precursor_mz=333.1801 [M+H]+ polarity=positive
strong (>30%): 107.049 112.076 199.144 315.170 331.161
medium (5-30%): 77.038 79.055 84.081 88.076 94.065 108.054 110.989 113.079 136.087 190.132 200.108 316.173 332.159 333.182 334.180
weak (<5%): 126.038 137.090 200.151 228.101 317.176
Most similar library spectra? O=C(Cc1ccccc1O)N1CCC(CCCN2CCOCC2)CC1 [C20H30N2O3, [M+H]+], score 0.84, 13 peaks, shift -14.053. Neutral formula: C18H24N2O4. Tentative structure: O=C(Cc1ccccc1O)N1CCC(C(=O)N2CCOCC2)CC1. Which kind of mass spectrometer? Bruker timsTOF Pro 2. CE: stepped 20/40/60 eV. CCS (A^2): 181.1.
